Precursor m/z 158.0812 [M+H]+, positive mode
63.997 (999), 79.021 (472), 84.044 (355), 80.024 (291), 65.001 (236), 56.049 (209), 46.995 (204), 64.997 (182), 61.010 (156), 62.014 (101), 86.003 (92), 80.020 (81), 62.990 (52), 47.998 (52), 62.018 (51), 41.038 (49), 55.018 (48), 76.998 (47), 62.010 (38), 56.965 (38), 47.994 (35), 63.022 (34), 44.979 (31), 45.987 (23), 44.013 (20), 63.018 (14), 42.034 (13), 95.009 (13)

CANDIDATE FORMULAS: C7H11NO3 (+0.2 ppm)
FORMULA: C7H11NO3
GROUPS: carboxylic acid; lactam
SMILES: CC(C(=O)O)C1CCC(=O)N1
INSTRUMENT: Orbitrap ID-X
COLLISION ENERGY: NCE 60%
